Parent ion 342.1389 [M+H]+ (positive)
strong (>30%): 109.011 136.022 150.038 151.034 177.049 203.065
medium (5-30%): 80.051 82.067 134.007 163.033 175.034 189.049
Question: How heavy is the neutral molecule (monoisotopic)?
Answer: 341.1310
Question: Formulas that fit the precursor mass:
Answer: C14H20FN5O2S (-1.6 ppm), C17H19N5OS (+1.7 ppm), C12H14F3N9 (-2.4 ppm), C14H17F6N3 (-3.1 ppm), C11H24ClN5O3S (+8.2 ppm); 53 CHNOPSFCl formulas within 10 ppm
Question: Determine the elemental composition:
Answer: C17H19N5OS
Question: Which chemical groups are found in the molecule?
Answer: tertiary amine, benzene ring, piperazine, thiazole
Question: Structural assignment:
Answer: c1ccc2sc(N3CCN(Cc4noc(C5CC5)n4)CC3)nc2c1
Question: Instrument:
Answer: Bruker timsTOF Pro 2
Question: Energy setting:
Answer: 60 eV
Question: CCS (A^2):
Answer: 187.2
